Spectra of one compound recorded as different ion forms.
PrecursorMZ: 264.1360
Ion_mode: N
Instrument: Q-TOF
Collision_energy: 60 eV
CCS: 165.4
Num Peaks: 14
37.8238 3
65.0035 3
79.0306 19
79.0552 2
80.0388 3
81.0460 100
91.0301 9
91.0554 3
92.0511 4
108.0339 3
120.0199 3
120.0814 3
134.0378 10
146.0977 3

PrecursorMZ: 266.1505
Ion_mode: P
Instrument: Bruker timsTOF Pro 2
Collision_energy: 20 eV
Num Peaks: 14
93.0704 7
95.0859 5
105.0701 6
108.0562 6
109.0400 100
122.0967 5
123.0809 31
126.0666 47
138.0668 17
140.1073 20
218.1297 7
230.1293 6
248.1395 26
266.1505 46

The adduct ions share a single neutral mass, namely 265.1433 from 264.1360 as [M-H]-, 265.1432 from 266.1505 as [M+H]+.
Chemical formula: C13H19N3O3. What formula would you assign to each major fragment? from the [M+H]+ precursor, 248.1395 C13H18N3O2+, 140.1073 C8H14NO+, 126.0666 C5H8N3O+, 123.0809 C8H11O+, 109.0400 C5H5N2O+. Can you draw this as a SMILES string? Cc1c[nH]nc1C(=O)NC1CC(O)C12CCOCC2.
